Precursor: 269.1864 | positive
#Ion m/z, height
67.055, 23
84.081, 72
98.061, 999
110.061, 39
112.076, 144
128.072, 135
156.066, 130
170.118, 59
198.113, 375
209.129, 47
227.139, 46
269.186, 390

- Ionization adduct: [M+H]+
- Neutral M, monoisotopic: 268.1787
- Which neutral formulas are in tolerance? C7H24N8OS (-1.0 ppm), C14H24N2O3 (+1.6 ppm), C9H25ClN6O (+4.8 ppm), C14H27ClF2 (+8.2 ppm); 10 CHNOPSFCl formulas within 10 ppm
- what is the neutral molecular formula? C14H24N2O3
- Assign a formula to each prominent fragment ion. 198.113 C10H16NO3+; 156.066 C7H10NO3+; 128.072 C6H10NO2+; 112.076 C6H10NO+; 98.061 C5H8NO+
- Which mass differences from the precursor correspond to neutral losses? C4H9N (pyrrolidine) to 198.113
- Can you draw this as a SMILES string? CC(C)OC(=O)C1CCN(C(=O)N2CCCC2)CC1
- Instrument: Bruker timsTOF Pro 2
- Which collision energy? 20/40/60 eV combined
- Collision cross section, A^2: 161.9
